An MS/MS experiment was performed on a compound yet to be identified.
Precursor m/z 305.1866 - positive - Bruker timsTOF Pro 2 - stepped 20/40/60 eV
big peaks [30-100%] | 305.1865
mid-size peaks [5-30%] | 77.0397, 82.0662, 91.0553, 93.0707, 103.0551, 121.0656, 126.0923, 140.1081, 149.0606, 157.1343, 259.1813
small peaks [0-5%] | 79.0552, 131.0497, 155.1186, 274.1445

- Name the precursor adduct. [M+H]+
- Monoisotopic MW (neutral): 304.1787
- Write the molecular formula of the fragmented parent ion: C17H25N2O3+
- Top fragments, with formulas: 157.1343 C8H17N2O+; 149.0606 C9H9O2+; 126.0923 C7H12NO+; 103.0551 C8H7+; 93.0707 C7H9+
- Composition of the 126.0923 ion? C7H12NO+
- Loss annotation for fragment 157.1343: C9H8O2
- Do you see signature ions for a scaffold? 91.0553 = benzyl/tropylium; 77.0397 = phenyl
- Formula: C17H24N2O3
- Unsaturation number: 7
- Anyone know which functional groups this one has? carboxylic acid, amide, tertiary amine, benzene ring, piperidine
- Structure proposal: CNC(=O)CC1CCN(C(C(=O)O)c2ccccc2C)CC1
